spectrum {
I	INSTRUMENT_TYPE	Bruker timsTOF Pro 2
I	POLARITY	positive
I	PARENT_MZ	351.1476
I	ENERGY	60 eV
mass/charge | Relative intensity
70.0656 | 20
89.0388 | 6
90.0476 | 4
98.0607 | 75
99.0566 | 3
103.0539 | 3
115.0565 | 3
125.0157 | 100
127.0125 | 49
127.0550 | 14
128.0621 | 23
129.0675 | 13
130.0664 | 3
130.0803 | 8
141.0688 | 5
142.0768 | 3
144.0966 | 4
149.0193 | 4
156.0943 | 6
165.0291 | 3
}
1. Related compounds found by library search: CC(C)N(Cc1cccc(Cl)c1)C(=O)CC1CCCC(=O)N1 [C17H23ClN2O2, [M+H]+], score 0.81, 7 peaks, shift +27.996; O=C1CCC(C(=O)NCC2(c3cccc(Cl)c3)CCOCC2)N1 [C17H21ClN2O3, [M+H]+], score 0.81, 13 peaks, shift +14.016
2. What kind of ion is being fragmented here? [M+H]+
3. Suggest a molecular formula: C18H23ClN2O3
4. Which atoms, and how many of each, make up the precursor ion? C18H24ClN2O3+
5. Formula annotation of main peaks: 128.0621 C10H8+, 127.0550 C10H7+, 125.0157 C7H6Cl+, 98.0607 C5H8NO+, 70.0656 C4H8N+
6. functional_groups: amide, lactam, benzene ring, aryl chloride
7. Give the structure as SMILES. O=C1CCCC(C(=O)NCC2(c3ccc(Cl)cc3)CCOCC2)N1
